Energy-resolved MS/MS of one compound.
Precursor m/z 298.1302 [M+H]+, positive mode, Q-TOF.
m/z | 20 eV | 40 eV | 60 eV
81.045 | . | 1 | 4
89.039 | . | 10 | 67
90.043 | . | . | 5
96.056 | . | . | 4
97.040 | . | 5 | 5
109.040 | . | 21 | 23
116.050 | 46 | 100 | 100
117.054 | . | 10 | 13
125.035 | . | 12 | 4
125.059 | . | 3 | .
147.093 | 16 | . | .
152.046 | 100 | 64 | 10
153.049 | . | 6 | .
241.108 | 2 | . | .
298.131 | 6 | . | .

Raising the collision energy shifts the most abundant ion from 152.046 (C6H6N3O2+) to 116.050 (C8H6N+).
- For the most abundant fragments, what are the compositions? 152.046 C6H6N3O2+; 147.093 C9H11N2+; 116.050 C8H6N+; 109.040 C5H5N2O+; 89.039 C7H5+
- Write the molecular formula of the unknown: C15H15N5O2
- Predicted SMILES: C(=O)(Nc1nccn(C)c1=O)N(C)Cc1ccc(C#N)cc1
- Structure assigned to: 3-[(4-cyanophenyl)methyl]-3-methyl-1-(4-methyl-3-oxo-3,4-dihydropyrazin-2-yl)urea
